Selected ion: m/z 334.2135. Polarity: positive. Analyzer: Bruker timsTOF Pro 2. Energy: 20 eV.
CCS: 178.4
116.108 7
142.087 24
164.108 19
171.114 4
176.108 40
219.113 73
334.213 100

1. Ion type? [M+H]+
2. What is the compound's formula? C18H27N3O3
3. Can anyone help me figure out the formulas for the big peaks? 219.113 C12H15N2O2+, 176.108 C11H14NO+, 142.087 C7H12NO2+
4. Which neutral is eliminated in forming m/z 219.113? C6H13NO
5. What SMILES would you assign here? CC1(CO)CCCN1C(=O)NCc1ccccc1N1CCOCC1
